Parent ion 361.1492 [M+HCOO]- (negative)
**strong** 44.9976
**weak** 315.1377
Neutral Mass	316.1511
Candidate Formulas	C14H19F3N4O (-0.3 ppm), C12H16N10O (+0.4 ppm), C19H24O2S (+4.1 ppm); 21 CHNOPSFCl formulas within 5 ppm
Formula	C14H19F3N4O
Precursor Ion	C15H20F3N4O3-
Groups	amide; pyrrolidine; pyrimidine; trifluoromethyl
Smiles	C(C)(C)(C)NC(=O)C1CCN(c2nccc(C(F)(F)F)n2)C1
Name	N-tert-butyl-1-[4-(trifluoromethyl)pyrimidin-2-yl]pyrrolidine-3-carboxamide
Instrument	Orbitrap ID-X
Collision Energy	NCE 20
